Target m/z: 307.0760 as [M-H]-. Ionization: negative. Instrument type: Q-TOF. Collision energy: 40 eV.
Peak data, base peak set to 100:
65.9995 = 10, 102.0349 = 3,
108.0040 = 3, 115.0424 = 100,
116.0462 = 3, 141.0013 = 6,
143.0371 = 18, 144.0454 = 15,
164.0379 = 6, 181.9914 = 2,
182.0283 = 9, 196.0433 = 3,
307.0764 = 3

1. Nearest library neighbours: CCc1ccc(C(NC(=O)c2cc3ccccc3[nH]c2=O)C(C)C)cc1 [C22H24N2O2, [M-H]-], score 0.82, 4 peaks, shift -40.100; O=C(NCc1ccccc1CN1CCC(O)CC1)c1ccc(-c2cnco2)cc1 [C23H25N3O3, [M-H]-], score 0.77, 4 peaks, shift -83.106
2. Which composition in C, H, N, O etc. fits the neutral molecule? C14H16N2O4S
3. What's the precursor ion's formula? C14H15N2O4S-
4. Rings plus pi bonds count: 8
5. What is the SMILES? CC1COCCN1S(=O)(=O)c1ccccc1-c1ccno1
